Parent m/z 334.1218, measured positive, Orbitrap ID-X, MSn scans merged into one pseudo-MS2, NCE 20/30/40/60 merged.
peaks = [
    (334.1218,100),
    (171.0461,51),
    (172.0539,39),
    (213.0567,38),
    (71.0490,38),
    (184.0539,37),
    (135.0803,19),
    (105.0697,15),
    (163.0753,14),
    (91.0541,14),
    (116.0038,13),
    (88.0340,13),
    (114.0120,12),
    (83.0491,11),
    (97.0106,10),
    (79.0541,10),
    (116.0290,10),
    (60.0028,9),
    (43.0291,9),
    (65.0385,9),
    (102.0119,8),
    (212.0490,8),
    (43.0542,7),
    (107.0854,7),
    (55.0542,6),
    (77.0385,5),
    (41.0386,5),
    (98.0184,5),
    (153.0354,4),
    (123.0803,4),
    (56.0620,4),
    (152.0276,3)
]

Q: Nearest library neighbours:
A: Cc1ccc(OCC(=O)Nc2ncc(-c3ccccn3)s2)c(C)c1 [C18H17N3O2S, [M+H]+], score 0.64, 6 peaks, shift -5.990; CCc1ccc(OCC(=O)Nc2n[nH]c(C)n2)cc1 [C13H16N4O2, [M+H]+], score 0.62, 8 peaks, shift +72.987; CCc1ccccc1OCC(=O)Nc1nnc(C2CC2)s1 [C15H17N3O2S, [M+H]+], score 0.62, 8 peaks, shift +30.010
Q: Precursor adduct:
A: [M+H]+
Q: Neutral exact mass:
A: 333.1147
Q: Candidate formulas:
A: C16H19N3O3S (-0.6 ppm), C15H21ClFNO4 (+0.6 ppm), C13H17F2N3O5 (+2.7 ppm); 34 CHNOPSFCl formulas within 5 ppm
Q: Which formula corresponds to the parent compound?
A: C16H19N3O3S
Q: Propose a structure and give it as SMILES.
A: Cc1cccc(C)c1OCC(=O)Nc1nnc(C2CCCO2)s1
